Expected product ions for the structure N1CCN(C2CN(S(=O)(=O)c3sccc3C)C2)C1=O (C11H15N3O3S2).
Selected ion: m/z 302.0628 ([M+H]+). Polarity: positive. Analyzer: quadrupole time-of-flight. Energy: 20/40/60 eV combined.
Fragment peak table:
msms <- data.frame(mz = c(302.063, 160.973, 141.090, 125.071, 113.071, 113.006, 99.056, 97.011, 87.055, 85.011, 70.029),
  rel_int = c(100, 48, 9, 32, 43, 18, 79, 14, 11, 13, 7))
CCS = 160.7
